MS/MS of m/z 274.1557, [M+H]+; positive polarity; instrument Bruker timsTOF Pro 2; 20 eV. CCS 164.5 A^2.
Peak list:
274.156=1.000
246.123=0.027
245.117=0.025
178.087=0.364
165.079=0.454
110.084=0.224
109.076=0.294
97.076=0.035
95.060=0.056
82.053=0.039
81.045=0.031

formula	C15H19N3O2
smiles	CCn1nccc1CN1CCOc2ccc(OC)cc21
